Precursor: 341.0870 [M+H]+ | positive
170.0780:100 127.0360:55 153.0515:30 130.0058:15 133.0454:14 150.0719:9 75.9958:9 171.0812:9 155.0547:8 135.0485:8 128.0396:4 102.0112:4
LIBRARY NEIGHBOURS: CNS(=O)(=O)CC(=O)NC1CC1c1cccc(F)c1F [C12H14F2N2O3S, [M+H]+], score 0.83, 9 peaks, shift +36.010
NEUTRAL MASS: 340.0790
FORMULA: C16H15ClF2N2O2
SMILES: Cc1noc(Cl)c1CCC(=O)NC1CC1c1c(F)cccc1F
INSTRUMENT: Bruker timsTOF Pro 2
COLLISION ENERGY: 40 eV
CCS: 170.9
